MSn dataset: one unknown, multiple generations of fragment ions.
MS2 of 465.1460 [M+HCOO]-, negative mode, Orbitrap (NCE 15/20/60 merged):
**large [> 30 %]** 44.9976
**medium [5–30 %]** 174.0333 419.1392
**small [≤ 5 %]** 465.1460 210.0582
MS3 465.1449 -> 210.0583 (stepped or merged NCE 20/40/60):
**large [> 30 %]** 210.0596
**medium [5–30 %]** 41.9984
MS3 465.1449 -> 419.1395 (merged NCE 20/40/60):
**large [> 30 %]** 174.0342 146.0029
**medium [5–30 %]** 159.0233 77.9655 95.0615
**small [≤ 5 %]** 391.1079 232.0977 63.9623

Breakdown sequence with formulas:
C20H25N4O7S- -(CH2O2)-> C19H23N4O5S-
formula	C19H24N4O5S
name	N-[(2H-1,3-BENZODIOXOL-5-YL)METHYL]-1-[(1-ETHYL-1H-IMIDAZOL-4-YL)SULFONYL]PIPERIDINE-4-CARBOXAMIDE
smiles	CCn1cnc(S(=O)(=O)N2CCC(C(=O)NCc3ccc4c(c3)OCO4)CC2)c1
